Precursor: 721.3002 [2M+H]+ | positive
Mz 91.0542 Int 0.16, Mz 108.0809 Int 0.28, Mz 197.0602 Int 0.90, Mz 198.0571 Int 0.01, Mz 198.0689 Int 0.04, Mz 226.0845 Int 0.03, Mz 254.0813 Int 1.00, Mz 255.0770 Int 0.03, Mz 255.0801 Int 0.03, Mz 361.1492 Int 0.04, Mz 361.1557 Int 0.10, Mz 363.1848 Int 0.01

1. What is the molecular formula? C22H20N2O3
2. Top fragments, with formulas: 361.1557 C22H21N2O3+; 254.0813 C15H12NO3+; 197.0602 C13H9O2+; 108.0809 C7H10N+; 91.0542 C7H7+
3. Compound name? N-benzyl-2-[(4-phenoxyphenyl)formamido]acetamide
4. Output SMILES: O=C(CNC(=O)c1ccc(Oc2ccccc2)cc1)NCc1ccccc1
5. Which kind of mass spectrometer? Bruker timsTOF Pro 2
6. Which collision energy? 40 eV
7. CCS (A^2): 275.7
